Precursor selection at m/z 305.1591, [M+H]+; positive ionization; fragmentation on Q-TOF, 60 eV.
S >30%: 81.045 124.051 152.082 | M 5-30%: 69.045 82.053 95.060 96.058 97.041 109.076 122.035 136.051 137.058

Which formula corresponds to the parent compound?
C13H19F3N4O
Can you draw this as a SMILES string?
CCc1nn(C)cc1NC(=O)NC(C)(C1CC1)C(F)(F)F
